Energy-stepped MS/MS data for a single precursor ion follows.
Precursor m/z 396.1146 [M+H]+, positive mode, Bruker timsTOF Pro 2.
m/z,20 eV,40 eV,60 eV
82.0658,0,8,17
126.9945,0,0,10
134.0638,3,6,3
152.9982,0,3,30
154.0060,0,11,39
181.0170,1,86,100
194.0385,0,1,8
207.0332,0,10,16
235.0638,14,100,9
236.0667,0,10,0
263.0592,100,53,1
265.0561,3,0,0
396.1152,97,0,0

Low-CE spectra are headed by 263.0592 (C13H12ClN2O2+); high-CE spectra are headed by 181.0170 (C8H6ClN2O+).
Identify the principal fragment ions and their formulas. 263.0592 C13H12ClN2O2+, 235.0638 C12H12ClN2O+, 207.0332 C10H8ClN2O+, 181.0170 C8H6ClN2O+, 154.0060 C7H5ClNO+, 82.0658 C5H8N+. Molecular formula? C18H22ClN3O3S. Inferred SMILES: CC1CN(C(=O)C2CCN(c3noc4ccc(Cl)cc34)CC2)CCS1=O.
